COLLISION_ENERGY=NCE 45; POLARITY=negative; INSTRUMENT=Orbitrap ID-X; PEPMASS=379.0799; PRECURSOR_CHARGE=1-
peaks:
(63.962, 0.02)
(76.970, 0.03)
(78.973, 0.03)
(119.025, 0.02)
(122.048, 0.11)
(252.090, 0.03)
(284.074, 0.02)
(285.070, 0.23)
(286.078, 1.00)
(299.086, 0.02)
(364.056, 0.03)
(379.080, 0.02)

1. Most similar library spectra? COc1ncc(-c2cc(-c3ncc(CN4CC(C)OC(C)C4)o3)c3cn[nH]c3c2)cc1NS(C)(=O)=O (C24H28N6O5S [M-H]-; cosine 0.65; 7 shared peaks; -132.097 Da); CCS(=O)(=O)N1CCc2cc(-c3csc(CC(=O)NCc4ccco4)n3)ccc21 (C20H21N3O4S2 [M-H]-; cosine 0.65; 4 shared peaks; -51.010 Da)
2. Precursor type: [M-H]-
3. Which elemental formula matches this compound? C17H20N2O4S2
4. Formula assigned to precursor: C17H19N2O4S2-
5. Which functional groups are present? amide; methoxy; aniline nitrogen; sulfonamide; benzene ring; thiophene
6. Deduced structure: O=S(C)(=O)Nc1cc(NC(=O)c2csc3c2CCCC3)ccc1OC
